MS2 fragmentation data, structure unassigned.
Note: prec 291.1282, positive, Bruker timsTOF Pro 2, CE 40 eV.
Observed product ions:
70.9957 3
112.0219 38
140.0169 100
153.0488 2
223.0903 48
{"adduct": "[M+H]+", "formula": "C14H18N4OS", "smiles": "Cc1nc(C)c(C(=O)N2CCCC2Cn2cccn2)s1"}
